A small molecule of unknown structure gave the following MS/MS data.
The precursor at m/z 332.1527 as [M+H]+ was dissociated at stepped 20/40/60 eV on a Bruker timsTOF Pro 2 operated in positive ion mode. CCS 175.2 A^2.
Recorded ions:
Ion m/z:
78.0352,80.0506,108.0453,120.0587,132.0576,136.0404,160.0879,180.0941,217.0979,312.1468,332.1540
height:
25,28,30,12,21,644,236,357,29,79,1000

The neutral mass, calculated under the [M+H]+ assumption, is 332.1527 - 1.0073 = 331.1454 Da.
Accurate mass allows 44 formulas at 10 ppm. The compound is C16H18FN5O2 (+2.9 ppm, 10 rings plus double bonds).
Annotated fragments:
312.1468 C16H18N5O2+, loss of hydrogen fluoride (FH)
180.0941 C9H11FN3+, loss of C7H8N2O2
136.0404 C7H6NO2+, loss of C9H13FN4
Structure: Cn1cccc(C(=O)NCC2CC(F)CN2c2cccnn2)c1=O (C16H18FN5O2).
